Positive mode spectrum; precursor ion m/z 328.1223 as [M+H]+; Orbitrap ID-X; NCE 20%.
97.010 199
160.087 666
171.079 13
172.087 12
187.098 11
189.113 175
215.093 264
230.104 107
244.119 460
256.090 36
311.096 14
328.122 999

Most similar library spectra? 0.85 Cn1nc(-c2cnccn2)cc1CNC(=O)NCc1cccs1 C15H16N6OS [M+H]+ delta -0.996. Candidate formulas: C16H17N5OS (-1.1 ppm), C17H23Cl2NO (-2.0 ppm), C11H17F4N5S (+2.9 ppm), C9H19F5N3O2P (+4.6 ppm); 25 CHNOPSFCl formulas within 5 ppm. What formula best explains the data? C16H17N5OS. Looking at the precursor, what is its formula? C16H18N5OS+. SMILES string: Cc1cc2ncc3c(n2n1)CCN(C(=O)NCc1cccs1)C3.
